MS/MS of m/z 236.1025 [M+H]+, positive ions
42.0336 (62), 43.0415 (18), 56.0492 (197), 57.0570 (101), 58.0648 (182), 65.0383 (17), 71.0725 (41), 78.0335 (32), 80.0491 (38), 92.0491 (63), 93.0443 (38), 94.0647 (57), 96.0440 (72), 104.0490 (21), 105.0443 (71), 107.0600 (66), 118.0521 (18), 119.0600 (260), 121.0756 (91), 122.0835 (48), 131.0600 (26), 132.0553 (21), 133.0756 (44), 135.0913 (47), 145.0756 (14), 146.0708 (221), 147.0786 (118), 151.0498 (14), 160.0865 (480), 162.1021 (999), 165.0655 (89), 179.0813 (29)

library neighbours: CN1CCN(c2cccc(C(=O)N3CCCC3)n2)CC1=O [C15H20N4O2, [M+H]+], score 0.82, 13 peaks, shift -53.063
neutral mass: 235.0957
formula: C11H13N3O3
fragments: 162.1021 C9H12N3+, 160.0865 C9H10N3+, 147.0786 C8H9N3+, 146.0708 C8H8N3+, 119.0600 C7H7N2+, 58.0648 C3H8N+, 57.0570 C3H7N+, 56.0492 C3H6N+
groups: carboxylic acid, lactam, pyridine, piperazine
smiles: CN1CCN(c2cccc(C(=O)O)n2)CC1=O
instrument: Orbitrap ID-X
collision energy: NCE 60%
